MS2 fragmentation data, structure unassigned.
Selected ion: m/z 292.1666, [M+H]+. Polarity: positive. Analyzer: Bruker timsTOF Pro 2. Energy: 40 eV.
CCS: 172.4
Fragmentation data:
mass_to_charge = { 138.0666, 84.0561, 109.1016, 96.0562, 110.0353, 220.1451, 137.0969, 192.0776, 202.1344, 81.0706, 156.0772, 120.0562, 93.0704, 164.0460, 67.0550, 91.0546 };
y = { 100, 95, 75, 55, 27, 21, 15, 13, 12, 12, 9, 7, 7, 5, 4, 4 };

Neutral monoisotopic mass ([M+H]+): 292.1666 - 1.0073 = 291.1593 Da
16 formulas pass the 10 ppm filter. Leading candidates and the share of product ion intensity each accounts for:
C8H21N9OS +1.2 ppm, 88%
C15H21N3O3 +3.5 ppm, 100%
C9H22N7O2P +7.1 ppm, 94%
C8H18FN9O2 +8.8 ppm, 97%
C10H19F2N7O -8.9 ppm, 94%
Candidate C15H21N3O3 preferred (+3.5 ppm, RDBE 7); candidates such as C8H18FN9O2 achieve the same coverage only with more heteroatom kinds.
Explaining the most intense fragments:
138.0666 C6H8N3O+, loss of C9H14O2
110.0353 C4H4N3O+, loss of C11H18O2
109.1016 C8H13+, loss of C7H9N3O3
96.0562 C4H6N3+, loss of C11H16O3
84.0561 C3H6N3+, loss of C12H16O3
Assign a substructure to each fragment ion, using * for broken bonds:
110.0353 *C(=O)Nc1ccn(*)n1
109.1016 *C1CC2CC2CC1C
96.0562 *Cn1ccc(N*)n1
84.0561 *Nc1ccn(*)n1
Assigned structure CC1CC2CC2CC1C(=O)Nc1ccn(CCC(=O)O)n1; molecular formula C15H21N3O3.
Stereo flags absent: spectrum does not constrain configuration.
